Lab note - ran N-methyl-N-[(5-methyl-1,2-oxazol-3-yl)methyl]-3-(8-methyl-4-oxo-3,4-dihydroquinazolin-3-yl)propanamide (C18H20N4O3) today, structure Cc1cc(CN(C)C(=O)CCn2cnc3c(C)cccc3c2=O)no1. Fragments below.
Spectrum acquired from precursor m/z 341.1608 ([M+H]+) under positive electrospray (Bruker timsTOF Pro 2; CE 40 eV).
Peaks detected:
Small (up to 5%): [139.0872 [C7H11N2O+] 152.0951 [C8H12N2O+] 153.0663 [C7H9N2O2+] 215.0823 [C12H11N2O2+]]
Medium (5 to 30%): [96.0445 [C5H6NO+] 127.0870 [C6H11N2O+] 181.0976 [C9H13N2O2+]]
Large (over 30%): [161.0716 [C9H9N2O+]]
CCS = 172.3
